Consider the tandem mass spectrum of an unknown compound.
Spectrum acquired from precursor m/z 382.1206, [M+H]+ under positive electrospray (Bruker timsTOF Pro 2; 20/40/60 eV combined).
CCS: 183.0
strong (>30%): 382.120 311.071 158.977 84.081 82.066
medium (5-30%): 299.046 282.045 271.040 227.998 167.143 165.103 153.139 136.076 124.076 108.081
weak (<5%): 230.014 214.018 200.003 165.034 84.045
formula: C17H21Cl2N5O
smiles: Cc1c(C(=O)N(C)Cc2ccc(Cl)c(Cl)c2)nnn1C1CCNCC1
